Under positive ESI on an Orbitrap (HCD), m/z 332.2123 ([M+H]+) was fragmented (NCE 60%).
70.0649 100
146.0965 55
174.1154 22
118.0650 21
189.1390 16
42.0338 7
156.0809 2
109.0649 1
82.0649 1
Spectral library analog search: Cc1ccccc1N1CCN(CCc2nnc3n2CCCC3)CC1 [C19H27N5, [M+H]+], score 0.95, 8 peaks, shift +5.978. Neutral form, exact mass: 331.2048. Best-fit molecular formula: C22H25N3. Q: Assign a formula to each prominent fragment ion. 189.1390 C12H17N2+; 174.1154 C11H14N2+; 146.0965 C10H12N+; 118.0650 C8H8N+; 70.0649 C4H8N+; 42.0338 C2H4N+. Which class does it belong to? Piperazines. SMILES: Cc1cccc(N2CCN(CCc3ccc4ccccc4n3)CC2)c1. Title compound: Centhaquine.
